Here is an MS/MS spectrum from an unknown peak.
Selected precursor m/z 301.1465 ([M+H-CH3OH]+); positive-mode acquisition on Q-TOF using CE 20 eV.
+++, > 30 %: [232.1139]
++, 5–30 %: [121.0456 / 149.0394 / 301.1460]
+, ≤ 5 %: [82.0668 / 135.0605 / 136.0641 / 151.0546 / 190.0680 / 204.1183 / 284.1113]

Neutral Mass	332.1649
Precursor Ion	C16H18FN4O+
Fragments	232.1139 C14H15FNO+; 149.0394 C9H6FO+; 121.0456 C8H6F+
Formula	C17H21FN4O2
Smiles	N1(C(=O)C(C)(OC)c2ccccc2F)CCC(n2cncn2)CC1
Name	2-(2-fluorophenyl)-2-methoxy-1-[4-(1H-1,2,4-triazol-1-yl)piperidin-1-yl]propan-1-one
